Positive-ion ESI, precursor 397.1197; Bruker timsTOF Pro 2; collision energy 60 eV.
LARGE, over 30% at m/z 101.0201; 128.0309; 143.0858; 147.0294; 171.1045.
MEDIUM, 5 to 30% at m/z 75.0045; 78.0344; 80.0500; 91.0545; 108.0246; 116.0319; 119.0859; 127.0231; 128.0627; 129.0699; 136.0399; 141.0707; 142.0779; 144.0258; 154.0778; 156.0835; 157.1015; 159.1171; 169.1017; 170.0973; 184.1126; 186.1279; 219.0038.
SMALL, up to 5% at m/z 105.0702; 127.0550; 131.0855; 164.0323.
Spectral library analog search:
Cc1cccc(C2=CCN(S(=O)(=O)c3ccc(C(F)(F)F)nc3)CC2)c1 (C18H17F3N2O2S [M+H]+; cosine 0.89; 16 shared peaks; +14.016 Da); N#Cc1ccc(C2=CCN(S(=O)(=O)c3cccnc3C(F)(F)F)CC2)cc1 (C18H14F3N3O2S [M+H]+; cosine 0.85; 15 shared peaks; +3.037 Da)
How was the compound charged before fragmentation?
[M+H]+
Formula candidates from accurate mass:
C19H19F3N2O2S (+1.2 ppm), C13H21F5N2O4S (-4.5 ppm), C15H25ClF4O3S (-6.3 ppm); 187 CHNOPSFCl formulas within 10 ppm
Based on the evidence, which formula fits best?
C19H19F3N2O2S
Can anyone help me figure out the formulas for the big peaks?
186.1279 C13H16N+; 171.1045 C12H13N+; 143.0858 C11H11+; 142.0779 C11H10+; 128.0309 C6H4F2N+
Which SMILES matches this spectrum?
Cc1cc(C)cc(C2=CCN(S(=O)(=O)c3cccnc3C(F)(F)F)CC2)c1
